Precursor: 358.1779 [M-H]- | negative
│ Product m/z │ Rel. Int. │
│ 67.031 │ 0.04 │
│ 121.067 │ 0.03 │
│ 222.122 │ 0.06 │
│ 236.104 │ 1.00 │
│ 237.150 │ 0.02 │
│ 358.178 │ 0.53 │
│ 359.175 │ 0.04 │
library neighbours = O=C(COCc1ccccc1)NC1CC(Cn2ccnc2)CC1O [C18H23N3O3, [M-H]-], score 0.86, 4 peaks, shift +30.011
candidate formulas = C19H25N3O4 (+1.9 ppm), C22H24F3N (-2.5 ppm), C14H25F4N3O3 (+5.5 ppm); 50 CHNOPSFCl formulas within 10 ppm
formula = C19H25N3O4
precursor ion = C19H24N3O4-
fragments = 236.104 C11H14N3O3-; 121.067 C8H9O-; 67.031 C3H3N2-
rdbe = 9
name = rac-N-[(1R,2R)-2-hydroxy-4-[(1H-pyrazol-1-yl)methyl]cyclopentyl]-2-[(3-methoxyphenyl)methoxy]acetamide
smiles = COc1cccc(COCC(=O)NC2CC(Cn3cccn3)CC2O)c1
instrument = Bruker timsTOF Pro 2
collision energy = 20 eV
ccs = 189.9
